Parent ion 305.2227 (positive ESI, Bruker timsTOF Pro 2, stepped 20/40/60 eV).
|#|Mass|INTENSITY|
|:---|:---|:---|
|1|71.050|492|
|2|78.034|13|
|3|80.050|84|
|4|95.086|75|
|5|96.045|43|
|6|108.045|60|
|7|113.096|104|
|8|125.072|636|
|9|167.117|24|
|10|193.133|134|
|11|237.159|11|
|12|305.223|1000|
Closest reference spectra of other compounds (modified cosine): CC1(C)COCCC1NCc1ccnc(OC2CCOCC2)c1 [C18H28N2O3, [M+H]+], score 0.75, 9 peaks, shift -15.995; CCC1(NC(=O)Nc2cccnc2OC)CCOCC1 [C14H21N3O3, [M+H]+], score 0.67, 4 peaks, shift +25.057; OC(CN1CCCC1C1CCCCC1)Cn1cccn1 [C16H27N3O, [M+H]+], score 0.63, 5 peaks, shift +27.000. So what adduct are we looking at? [M+H]+. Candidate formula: C18H28N2O2. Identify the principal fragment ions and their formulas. 193.133 C11H17N2O+; 125.072 C6H9N2O+; 113.096 C7H13O+; 80.050 C5H6N+; 71.050 C4H7O+. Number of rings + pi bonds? 6. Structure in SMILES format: CC(C)OC1CC(NCc2ccnc(OC3CCCC3)c2)C1.
